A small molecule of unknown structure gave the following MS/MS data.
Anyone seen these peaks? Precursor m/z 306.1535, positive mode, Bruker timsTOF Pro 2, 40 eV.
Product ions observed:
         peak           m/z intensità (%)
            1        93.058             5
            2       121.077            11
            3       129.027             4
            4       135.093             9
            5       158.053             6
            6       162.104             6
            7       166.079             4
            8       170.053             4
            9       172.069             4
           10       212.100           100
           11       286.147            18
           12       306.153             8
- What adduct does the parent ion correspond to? [M+H]+
- Precursor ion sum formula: C15H18F2N5+
- Determine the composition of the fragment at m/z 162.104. C9H12N3+
- Suggest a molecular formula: C15H17F2N5
- Deduced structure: n1cc(C(F)F)cnc1N1CCN(c2ccncc2)C(C)C1
- Compound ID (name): 5-(difluoromethyl)-2-[3-methyl-4-(pyridin-4-yl)piperazin-1-yl]pyrimidine
